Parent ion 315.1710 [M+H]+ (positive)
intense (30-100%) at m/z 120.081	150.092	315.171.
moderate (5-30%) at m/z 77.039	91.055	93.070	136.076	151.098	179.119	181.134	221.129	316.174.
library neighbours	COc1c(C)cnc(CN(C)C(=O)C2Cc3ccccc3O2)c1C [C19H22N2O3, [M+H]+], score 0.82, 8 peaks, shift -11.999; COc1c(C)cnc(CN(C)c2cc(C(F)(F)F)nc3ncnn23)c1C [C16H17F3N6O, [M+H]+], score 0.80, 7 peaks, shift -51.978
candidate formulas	C15H23FN2O4 (-1.5 ppm), C9H24FN6O3P (+1.8 ppm), C18H22N2O3 (+2.2 ppm), C10H26N4O5S (+4.2 ppm); 36 CHNOPSFCl formulas within 10 ppm
formula	C18H22N2O3
fragments	179.119 C10H15N2O+; 150.092 C9H12NO+; 120.081 C8H10N+; 93.070 C7H9+; 77.039 C6H5+
diagnostic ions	77.039 = phenyl
smiles	COc1c(C)cnc(CN(C)C(=O)COc2ccccc2)c1C
instrument	Bruker timsTOF Pro 2
collision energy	stepped 20/40/60 eV
ccs	170.9
